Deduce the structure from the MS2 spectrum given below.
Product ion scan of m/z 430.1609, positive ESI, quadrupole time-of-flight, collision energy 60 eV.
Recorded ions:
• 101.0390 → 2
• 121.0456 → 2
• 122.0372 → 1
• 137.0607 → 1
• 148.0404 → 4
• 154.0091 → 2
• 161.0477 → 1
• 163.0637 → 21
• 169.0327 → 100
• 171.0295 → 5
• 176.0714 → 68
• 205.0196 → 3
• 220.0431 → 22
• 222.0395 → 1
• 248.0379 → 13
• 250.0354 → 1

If [M+H]+ is correct, the neutral compound is 430.1609 - 1.0073 = 429.1536 Da.
Accurate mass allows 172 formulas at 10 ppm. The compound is C22H24FN3O3S (+3.2 ppm, 12 rings plus double bonds).
Top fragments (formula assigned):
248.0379 C12H10NO3S+, loss of C10H15FN2
220.0431 C11H10NO2S+, loss of C11H15FN2O
The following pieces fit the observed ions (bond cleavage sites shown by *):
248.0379 *C(=O)c1csc(-c2ccc(OC)c(OC)c2)n1
220.0431 *c1csc(-c2ccc(OC)c(OC)c2)n1
Conclusion: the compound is COc1ccc(-c2nc(C(=O)NCC(c3cccc(F)c3)N(C)C)cs2)cc1OC, formula C22H24FN3O3S.
